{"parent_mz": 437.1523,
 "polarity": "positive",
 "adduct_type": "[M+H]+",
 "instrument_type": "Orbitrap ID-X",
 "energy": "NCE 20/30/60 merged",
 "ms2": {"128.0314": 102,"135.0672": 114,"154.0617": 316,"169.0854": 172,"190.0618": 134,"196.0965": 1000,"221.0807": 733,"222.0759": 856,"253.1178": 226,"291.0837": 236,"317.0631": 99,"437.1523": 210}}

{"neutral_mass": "436.1457", "fragments": "291.0837 C13H14F3O4+, 253.1178 C12H17N2O4+, 222.0759 C11H12NO4+, 221.0807 C12H13O4+, 196.0965 C10H14NO3+, 190.0618 C11H10O3+, 169.0854 C9H13O3+, 154.0617 C8H10O3+", "formula": "C18H23F3N2O7", "rdbe": "7", "name": "ethyl 6-hydroxy-1-methyl-2-oxo-6-(trifluoromethyl)-4-(3,4,5-trimethoxyphenyl)hexahydro-5-pyrimidinecarboxylate", "smiles": "CCOC(=O)C1C(c2cc(OC)c(OC)c(OC)c2)NC(=O)N(C)C1(O)C(F)(F)F"}
